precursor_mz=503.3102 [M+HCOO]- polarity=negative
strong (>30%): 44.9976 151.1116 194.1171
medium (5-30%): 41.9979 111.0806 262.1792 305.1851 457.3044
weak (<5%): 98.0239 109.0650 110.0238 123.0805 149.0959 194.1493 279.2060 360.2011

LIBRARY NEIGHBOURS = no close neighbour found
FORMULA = C27H42N2O4
FRAGMENTS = 194.1171 C11H16NO2-, 151.1116 C10H15O-, 41.9979 CNO-
SMILES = C1CC2(C(=O)NCCCCCNC(=O)C34CCC(C)(C(=O)C3)C4(C)C)CC(=O)C1(C)C2(C)C
INSTRUMENT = Orbitrap ID-X
COLLISION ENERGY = 60% (normalized)
